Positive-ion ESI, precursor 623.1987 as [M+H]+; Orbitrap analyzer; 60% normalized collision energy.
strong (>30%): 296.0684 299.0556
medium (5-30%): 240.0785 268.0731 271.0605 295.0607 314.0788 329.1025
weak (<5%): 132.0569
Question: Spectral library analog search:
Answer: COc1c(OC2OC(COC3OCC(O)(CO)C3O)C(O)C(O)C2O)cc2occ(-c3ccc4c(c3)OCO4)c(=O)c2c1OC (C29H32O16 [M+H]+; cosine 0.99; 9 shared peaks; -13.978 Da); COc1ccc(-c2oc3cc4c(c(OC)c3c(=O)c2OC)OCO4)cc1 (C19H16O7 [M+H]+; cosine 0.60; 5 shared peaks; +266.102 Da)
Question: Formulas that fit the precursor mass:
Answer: C35H26N8O2S (+2.4 ppm), C29H34O15 (+2.7 ppm), C19H40ClN8O7PS2 (+4.3 ppm); 486 CHNOPSFCl formulas within 5 ppm
Question: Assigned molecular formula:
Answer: C29H34O15
Question: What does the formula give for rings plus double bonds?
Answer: 13
Question: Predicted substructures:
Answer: alcohol; methoxy; glycoside; benzene ring
Question: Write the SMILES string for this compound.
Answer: COc1ccc(-c2coc3c(OC)c(OC)cc(OC4OC(CO)C(O)C(O)C4OC4OCC(O)C(O)C4O)c3c2=O)cc1
